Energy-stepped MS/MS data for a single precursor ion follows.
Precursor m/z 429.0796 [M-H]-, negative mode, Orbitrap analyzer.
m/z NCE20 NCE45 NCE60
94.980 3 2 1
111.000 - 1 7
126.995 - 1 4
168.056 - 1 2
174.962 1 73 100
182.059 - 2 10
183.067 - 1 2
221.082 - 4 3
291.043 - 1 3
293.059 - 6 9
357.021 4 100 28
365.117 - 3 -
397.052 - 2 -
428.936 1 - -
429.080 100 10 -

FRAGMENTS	357.021 C16H10ClN4O2S-
FORMULA	C20H19ClN4O3S
SMILES	COCCCn1c(N)c(S(=O)(=O)c2ccc(Cl)cc2)c2nc3ccccc3nc21
